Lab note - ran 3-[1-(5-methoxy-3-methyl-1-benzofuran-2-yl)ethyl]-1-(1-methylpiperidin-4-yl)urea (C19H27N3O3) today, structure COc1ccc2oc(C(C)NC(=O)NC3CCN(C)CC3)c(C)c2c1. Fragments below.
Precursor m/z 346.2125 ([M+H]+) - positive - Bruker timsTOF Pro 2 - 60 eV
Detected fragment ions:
# mass/charge	Abundance	annotation
70.0653	19	C4H8N+
91.0544	33
98.0967	69	C6H12N+
121.0650	26	C8H9O+
129.0699	18	C10H9+
131.0493	33	C9H7O+
141.1025	20	C7H13N2O+
146.0730	100
159.0444	21	C10H7O2+
161.0600	41	C10H9O2+
174.0680	61
189.0914	83	C12H13O2+
CCS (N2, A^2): 186.4
